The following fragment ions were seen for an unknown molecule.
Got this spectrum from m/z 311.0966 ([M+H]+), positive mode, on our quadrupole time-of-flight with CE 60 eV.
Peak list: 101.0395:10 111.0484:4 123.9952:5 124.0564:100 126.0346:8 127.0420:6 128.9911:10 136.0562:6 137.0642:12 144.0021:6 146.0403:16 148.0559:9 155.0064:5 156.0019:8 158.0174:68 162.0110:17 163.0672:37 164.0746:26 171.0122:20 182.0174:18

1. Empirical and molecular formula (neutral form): C15H16ClFN2O2
2. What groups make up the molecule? benzene ring; aryl fluoride; aryl chloride
3. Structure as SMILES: Fc1cccc(Cl)c1CCc1noc(C2CCCOC2)n1
4. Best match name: 3-[2-(2-chloro-6-fluorophenyl)ethyl]-5-(oxan-3-yl)-1,2,4-oxadiazole
